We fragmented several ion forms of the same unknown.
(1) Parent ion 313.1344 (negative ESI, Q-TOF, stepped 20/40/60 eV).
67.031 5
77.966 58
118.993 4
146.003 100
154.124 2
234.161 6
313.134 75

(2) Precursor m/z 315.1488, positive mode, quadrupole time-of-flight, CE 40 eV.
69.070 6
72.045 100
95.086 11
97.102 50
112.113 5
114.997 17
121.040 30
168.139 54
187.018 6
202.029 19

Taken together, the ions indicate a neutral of 314.1417 from 313.1344 as [M-H]-, 314.1415 from 315.1488 as [M+H]+.
Molecular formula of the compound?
C13H22N4O3S
Which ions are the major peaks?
from the [M-H]- precursor, 234.161 C13H20N3O-, 146.003 C3H4N3O2S-, 77.966 NO2S-, 67.031 C3H3N2-
What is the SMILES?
CC1CCCC(NC(=O)CCn2cc(S(N)(=O)=O)cn2)C1
